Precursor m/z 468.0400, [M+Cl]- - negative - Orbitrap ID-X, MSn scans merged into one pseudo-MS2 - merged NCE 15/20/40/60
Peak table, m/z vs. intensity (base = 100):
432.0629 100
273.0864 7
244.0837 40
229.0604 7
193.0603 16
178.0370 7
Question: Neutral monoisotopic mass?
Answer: 433.0708
Question: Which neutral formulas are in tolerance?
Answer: C19H17Cl2N5O3 (-0.6 ppm), C12H13ClF5N7O3 (+4.0 ppm), C16H17ClFN3O8 (+4.1 ppm); 142 CHNOPSFCl formulas within 5 ppm
Question: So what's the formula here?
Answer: C19H17Cl2N5O3
Question: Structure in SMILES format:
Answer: Cn1c(=O)c2c(nc(NCc3ccco3)n2Cc2ccc(Cl)cc2Cl)n(C)c1=O
